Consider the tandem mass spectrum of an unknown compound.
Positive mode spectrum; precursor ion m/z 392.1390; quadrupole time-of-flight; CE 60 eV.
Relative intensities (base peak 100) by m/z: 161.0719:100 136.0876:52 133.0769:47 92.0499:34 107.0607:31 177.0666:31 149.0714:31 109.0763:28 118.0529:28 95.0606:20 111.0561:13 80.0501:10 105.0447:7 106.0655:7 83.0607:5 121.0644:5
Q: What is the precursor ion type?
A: [M+H]+
Q: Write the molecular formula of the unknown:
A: C17H21N5O4S
Q: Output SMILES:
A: Cn1cc(C2CN(S(=O)(=O)c3ccc4c(c3)n(C)c(=O)n4C)CCO2)cn1
